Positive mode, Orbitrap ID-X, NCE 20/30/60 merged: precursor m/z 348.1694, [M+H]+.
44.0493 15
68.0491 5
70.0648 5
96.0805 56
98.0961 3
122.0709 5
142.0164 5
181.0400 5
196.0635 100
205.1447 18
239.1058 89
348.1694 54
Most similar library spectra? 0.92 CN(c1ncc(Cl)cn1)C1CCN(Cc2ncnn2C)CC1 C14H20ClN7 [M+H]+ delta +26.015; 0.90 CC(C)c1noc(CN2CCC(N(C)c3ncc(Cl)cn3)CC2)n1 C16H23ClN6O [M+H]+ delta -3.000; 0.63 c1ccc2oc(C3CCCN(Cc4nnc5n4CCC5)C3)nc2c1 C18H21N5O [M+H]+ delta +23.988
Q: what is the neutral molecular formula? C16H22ClN7
Assigned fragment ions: 239.1058 C11H16ClN4+, 205.1447 C11H17N4+, 196.0635 C9H11ClN3+, 181.0400 C8H8ClN3+, 142.0164 C5H5ClN3+, 122.0709 C6H8N3+, 96.0805 C6H10N+, 44.0493 C2H6N+
Which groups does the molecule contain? tertiary amine; piperidine; pyrimidine; aryl chloride
Resolved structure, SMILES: CN(c1ncc(Cl)cn1)C1CCN(Cc2nnc3n2CCC3)CC1
